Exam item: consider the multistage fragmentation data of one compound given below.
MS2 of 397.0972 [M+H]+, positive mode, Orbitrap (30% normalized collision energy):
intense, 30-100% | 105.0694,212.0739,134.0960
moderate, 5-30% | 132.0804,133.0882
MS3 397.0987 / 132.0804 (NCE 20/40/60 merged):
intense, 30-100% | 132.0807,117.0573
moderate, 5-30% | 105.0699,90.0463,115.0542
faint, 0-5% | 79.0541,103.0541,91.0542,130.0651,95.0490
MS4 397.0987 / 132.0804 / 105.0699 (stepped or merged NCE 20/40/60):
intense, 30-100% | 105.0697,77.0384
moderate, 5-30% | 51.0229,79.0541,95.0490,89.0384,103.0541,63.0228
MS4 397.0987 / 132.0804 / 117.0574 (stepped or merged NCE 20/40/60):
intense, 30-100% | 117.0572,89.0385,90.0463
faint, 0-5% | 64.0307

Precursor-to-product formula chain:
C18H22ClN2O4S+, minus C9H12ClNO4S gives C9H10N+, minus CHN gives C8H9+
C18H22ClN2O4S+, minus C9H12ClNO4S gives C9H10N+, minus CH3 gives C8H7N+
Deduce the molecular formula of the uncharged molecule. C18H21ClN2O4S. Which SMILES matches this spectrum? COc1ccc(NC(=O)CN(CCc2ccccc2)S(C)(=O)=O)cc1Cl. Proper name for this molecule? N-(3-chloro-4-methoxyphenyl)-2-[(methylsulfonyl)(2-phenylethyl)amino]acetamide.
